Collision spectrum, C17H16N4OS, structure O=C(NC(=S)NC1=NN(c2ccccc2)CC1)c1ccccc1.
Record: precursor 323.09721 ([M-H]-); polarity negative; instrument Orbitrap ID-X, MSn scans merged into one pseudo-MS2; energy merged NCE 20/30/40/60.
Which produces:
mass/charge|norm. int. %
41.99831|92
57.97517|11
66.00959|9
102.03481|2
120.04513|80
132.05644|3
145.04058|100
160.08771|4
185.08320|10
264.11418|11
323.09722|27
